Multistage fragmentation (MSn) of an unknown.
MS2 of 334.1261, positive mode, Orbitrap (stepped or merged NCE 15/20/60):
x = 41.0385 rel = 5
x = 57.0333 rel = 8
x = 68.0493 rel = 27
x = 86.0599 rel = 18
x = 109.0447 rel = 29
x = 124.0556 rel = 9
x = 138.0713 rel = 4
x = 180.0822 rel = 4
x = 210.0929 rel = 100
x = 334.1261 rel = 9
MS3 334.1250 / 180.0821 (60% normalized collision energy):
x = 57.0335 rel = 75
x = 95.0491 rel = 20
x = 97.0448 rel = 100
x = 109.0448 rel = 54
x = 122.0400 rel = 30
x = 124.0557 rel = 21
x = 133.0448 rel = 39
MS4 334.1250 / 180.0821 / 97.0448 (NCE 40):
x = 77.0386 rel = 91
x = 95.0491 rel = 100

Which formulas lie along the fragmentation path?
C18H18F2NO3+, minus C8H7FO2 gives C10H11FNO+, minus C4H5NO gives C6H6F+
Which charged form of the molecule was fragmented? [M+H]+. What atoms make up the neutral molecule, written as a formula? C18H17F2NO3. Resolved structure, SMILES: OCC12COC(c3ccc(F)cc3)N1C(c1ccc(F)cc1)OC2.
